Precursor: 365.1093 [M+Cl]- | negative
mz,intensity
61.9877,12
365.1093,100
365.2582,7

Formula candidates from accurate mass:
C18H22N2O2S (-0.9 ppm), C10H24ClFN6OS (-1.8 ppm), C13H25F2O5P (-2.6 ppm), C12H25Cl2FN4O (+2.9 ppm), C11H19FN8OS (+3.8 ppm); 28 CHNOPSFCl formulas within 5 ppm
Top-ranked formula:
C18H22N2O2S
MS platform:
Orbitrap ID-X
Which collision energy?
NCE 15%
